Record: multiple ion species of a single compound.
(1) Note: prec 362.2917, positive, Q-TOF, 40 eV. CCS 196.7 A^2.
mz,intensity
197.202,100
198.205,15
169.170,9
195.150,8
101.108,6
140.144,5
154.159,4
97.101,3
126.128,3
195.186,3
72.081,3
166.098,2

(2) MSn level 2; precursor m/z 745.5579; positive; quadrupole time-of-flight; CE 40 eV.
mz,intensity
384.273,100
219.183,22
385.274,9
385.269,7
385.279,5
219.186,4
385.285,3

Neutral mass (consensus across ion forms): 361.2844 from 362.2917 as [M+H]+; 361.2843 from 745.5579 as [2M+Na]+
1. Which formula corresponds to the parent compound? C20H35N5O
2. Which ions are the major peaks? from the [2M+Na]+ precursor, 384.273 C20H35N5NaO+, 219.183 C12H24N2Na+
3. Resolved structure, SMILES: CC(C)Cn1cc(NC(=O)N2CCCN(CC3CCCCC3)CC2)cn1
